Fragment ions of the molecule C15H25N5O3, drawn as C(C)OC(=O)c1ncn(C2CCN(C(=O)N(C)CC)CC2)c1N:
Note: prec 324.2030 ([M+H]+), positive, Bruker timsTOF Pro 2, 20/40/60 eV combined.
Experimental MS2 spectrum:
  ProductMz  norm. int.  annotation
    86.0610         359     C4H8NO+
   110.0609         262     C6H8NO+
   115.0875          24   C5H11N2O+
   169.1345         365   C9H17N2O+
   278.1618        1000 C13H20N5O2+
   324.2036         340 C15H26N5O3+
